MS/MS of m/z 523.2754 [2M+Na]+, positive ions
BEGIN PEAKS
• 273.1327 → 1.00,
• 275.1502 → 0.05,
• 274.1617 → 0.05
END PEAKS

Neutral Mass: 250.1430
Formula: C12H18N4O2
Fragments: 273.1327 C12H18N4NaO2+
Instrument: Bruker timsTOF Pro 2
Collision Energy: 20 eV
Ccs: 220.7
